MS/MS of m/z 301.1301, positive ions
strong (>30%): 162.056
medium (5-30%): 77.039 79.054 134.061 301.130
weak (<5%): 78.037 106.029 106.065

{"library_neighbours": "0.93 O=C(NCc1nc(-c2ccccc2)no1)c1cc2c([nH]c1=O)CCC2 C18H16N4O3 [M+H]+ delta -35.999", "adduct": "[M+H]+", "neutral_mass": "300.1222", "formula": "C15H16N4O3", "name": "N-[(3-cyclopropyl-1,2,4-oxadiazol-5-yl)methyl]-2-oxo-1H,2H,5H,6H,7H-cyclopenta[b]pyridine-3-carboxamide", "smiles": "O=C(NCc1nc(C2CC2)no1)c1cc2c([nH]c1=O)CCC2", "instrument": "Bruker timsTOF Pro 2", "collision_energy": "stepped 20/40/60 eV", "ccs": "172.9"}
